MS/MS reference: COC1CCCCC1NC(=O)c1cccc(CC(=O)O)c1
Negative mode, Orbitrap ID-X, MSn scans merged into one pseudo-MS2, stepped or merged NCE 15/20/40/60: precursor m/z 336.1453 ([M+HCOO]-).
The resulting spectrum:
246.150 100 C15H20NO2-
260.129 35 C15H18NO3-
278.139 32 C15H20NO4-
214.124 28 C14H16NO-
134.061 22 C8H8NO-
290.139 18 C16H20NO4-
232.134 16 C14H18NO2-
41.998 14 CNO-
105.035 13 C7H5O-
248.129 5 C14H18NO3-
228.103 5 C14H14NO2-
120.046 5 C7H6NO-
200.108 5 C13H14NO-
91.055 4 C7H7-
186.092 3 C12H12NO-
148.040 3 C8H6NO2-
231.126 3 C14H17NO2-
160.077 2 C10H10NO-
123.045 2 C7H7O2-
